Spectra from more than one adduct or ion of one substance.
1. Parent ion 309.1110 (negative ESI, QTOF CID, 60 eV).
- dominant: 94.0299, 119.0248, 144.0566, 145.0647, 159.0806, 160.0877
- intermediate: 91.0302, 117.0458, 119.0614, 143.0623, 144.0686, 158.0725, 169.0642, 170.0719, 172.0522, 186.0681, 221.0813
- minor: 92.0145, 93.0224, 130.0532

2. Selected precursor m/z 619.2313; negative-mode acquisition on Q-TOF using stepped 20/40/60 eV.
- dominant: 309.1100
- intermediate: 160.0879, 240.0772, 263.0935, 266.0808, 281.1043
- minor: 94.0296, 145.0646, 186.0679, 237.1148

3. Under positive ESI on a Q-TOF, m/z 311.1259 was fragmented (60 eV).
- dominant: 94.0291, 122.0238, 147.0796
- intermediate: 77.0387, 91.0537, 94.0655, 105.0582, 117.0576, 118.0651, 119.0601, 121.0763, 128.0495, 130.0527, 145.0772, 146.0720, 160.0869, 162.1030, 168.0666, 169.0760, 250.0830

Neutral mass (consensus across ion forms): 310.1183 from 309.1110 as [M-H]-; 310.1193 from 619.2313 as [2M-H]-; 310.1186 from 311.1259 as [M+H]+
1. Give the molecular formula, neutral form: C15H14N6O2
2. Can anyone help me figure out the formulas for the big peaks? from the [2M-H]- precursor, 309.1100 C15H13N6O2-
3. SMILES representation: Cc1ccc(NC(=O)c2cccnc2O)cc1-n1nnnc1C
